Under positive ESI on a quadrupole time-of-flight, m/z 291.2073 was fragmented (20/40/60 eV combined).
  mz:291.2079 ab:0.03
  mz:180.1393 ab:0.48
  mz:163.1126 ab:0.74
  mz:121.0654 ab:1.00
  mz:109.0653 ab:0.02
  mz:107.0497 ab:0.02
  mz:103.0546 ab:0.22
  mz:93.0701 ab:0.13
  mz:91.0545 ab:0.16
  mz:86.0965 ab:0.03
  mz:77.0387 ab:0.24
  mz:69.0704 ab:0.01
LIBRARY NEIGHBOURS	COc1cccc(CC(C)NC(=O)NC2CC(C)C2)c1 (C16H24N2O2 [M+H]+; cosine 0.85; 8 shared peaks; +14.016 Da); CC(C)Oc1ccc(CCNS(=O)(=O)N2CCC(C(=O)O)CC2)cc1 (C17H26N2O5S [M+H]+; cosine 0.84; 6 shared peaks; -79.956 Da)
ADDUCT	[M+H]+
CANDIDATE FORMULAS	C17H26N2O2 (+2.1 ppm), C12H27ClN6 (+5.0 ppm), C14H30N2O2S (-9.6 ppm); 8 CHNOPSFCl formulas within 10 ppm
FORMULA	C17H26N2O2
FRAGMENTS	180.1393 C11H18NO+, 163.1126 C11H15O+, 121.0654 C8H9O+
DIAGNOSTIC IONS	91.0545 = benzyl/tropylium, 77.0387 = phenyl
SMILES	C(Cc1cccc(OCCC)c1)NC(=O)NC1CC(C)C1
